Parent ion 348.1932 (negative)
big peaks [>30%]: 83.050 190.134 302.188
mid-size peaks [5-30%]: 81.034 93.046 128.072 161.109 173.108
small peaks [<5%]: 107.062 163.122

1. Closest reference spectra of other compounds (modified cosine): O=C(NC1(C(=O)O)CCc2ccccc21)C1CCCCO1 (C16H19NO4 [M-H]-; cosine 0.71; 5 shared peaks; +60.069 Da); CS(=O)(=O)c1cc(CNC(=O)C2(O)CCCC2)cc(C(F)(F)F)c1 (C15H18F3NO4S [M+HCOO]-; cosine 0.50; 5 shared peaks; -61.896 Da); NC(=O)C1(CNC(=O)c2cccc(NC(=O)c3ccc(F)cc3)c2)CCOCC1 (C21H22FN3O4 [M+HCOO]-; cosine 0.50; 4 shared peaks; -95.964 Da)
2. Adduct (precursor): [M+HCOO]-
3. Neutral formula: C17H25N3O2
4. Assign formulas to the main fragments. 302.188 C17H24N3O2-; 190.134 C11H16N3-; 83.050 C5H7O-
5. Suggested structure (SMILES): O=C(NCC1CCN(c2ccncc2)CC1)C1(O)CCCC1
6. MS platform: Bruker timsTOF Pro 2
7. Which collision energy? 40 eV
8. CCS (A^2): 190.8
